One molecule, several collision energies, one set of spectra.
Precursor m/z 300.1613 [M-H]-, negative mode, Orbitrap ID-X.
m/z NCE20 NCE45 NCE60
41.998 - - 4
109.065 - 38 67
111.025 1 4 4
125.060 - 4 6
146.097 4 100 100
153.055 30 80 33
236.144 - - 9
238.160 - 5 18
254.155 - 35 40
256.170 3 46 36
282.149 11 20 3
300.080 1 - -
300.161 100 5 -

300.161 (C18H22NO3-) is most intense at low collision energy but is overtaken by 146.097 (C10H12N-) at high collision energy.
Q: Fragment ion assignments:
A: 282.149 C18H20NO2-, 256.170 C17H22NO-, 254.155 C17H20NO-, 238.160 C17H20N-, 153.055 C8H9O3-, 146.097 C10H12N-, 109.065 C7H9O-
Q: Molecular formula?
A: C18H23NO3
Q: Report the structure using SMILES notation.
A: O=C(O)C1CCCCC1C(=O)Nc1cccc2c1CCCC2
